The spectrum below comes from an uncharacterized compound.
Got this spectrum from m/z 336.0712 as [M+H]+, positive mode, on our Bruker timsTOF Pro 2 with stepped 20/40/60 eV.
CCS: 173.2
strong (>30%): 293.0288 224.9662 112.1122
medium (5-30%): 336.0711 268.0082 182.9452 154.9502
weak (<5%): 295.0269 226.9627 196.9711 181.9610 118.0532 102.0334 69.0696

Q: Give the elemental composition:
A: C15H18BrN3O
Q: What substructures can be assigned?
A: tertiary amine; benzene ring; aryl bromide
Q: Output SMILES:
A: CC(C1CC1)N(C)Cc1nnc(-c2ccccc2Br)o1
Q: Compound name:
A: {[5-(2-bromophenyl)-1,3,4-oxadiazol-2-yl]methyl}(1-cyclopropylethyl)methylamine
